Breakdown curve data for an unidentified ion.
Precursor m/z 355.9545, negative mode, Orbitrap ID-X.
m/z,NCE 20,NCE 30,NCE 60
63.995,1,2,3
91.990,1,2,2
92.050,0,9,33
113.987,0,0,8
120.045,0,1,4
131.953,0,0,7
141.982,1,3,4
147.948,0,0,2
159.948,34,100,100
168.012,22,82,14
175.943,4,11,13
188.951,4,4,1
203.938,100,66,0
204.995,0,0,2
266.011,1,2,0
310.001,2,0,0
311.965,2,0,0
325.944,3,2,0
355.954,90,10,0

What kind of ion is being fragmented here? [M-H]-. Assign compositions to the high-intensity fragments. 168.012 C7H6NO2S-; 92.050 C6H6N-. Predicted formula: C14H9Cl2NO4S. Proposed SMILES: c1ccc2c(c1)S(=O)(=O)CN2C(=O)c1cc(Cl)c(O)c(Cl)c1. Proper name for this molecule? Dotinurad.
